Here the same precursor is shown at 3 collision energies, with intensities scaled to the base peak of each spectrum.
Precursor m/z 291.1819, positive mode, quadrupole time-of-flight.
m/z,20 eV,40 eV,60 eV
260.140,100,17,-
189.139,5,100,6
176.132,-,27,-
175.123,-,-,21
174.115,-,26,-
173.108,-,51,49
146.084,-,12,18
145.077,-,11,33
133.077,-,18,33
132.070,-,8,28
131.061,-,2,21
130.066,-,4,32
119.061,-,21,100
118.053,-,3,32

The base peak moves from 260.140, C14H18N3O2+, at the lowest energy to 119.061, C7H7N2+, at the highest.
Which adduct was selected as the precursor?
[M+H]+
Determine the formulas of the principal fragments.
260.140 C14H18N3O2+; 189.139 C12H17N2+; 176.132 C11H16N2+; 175.123 C11H15N2+; 174.115 C11H14N2+; 173.108 C11H13N2+; 146.084 C9H10N2+; 145.077 C9H9N2+
Which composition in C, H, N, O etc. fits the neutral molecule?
C15H22N4O2
Output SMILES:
CNC(=O)NC(=O)CNc1ccccc1N1CCCCC1
